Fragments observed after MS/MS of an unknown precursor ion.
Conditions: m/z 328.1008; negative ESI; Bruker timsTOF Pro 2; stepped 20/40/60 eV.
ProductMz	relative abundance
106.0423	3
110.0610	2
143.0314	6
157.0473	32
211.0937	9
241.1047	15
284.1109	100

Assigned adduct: [M-H]-. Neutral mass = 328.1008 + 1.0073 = 329.1081 Da.
Taking C15H17F2NO5 from the 59 candidates at 10 ppm (+1.8 ppm error, RDBE 7).
The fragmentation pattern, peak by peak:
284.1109 C14H16F2NO3-, loss of carbon dioxide (CO2)
211.0937 C12H13F2O-, loss of C3H3NO4
157.0473 C8H7F2O-, loss of C7H9NO4
143.0314 C7H5F2O-, loss of C8H11NO4
106.0423 C7H6O-, loss of C8H10F2NO4
Substructures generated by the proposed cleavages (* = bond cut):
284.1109 *CC(=O)NC1(c2ccc(OC(F)F)cc2)CCOCC1
143.0314 *c1ccc(OC(F)F)cc1
The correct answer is 2-({4-[4-(difluoromethoxy)phenyl]oxan-4-yl}carbamoyl)acetic acid, C15H17F2NO5, SMILES O=C(O)CC(=O)NC1(c2ccc(OC(F)F)cc2)CCOCC1.
